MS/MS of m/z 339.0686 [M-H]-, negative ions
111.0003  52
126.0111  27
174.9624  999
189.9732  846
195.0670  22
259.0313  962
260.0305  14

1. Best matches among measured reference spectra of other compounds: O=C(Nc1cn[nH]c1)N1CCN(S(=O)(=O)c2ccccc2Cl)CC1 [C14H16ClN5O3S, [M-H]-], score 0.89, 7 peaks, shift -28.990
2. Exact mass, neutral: 340.0761
3. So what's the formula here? C14H17ClN4O2S
4. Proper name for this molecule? 1-(3-chlorobenzenesulfonyl)-4-[(1H-imidazol-5-yl)methyl]piperazine
5. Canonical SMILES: O=S(=O)(c1cccc(Cl)c1)N1CCN(Cc2cnc[nH]2)CC1
6. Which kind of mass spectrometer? Bruker timsTOF Pro 2
7. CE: 40 eV
8. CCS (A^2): 168.7
